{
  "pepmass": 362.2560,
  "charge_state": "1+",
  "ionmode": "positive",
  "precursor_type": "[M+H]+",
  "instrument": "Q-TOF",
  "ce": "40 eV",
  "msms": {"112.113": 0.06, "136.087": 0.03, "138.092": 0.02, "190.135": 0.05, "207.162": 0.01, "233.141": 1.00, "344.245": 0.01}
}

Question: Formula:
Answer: C19H31N5O2
Question: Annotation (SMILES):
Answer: C(C)c1cc(N2CCC(NC(=O)N3CCCC3C(C)(C)O)CC2)ncn1
Question: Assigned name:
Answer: N-[1-(6-ethylpyrimidin-4-yl)piperidin-4-yl]-2-(2-hydroxypropan-2-yl)pyrrolidine-1-carboxamide
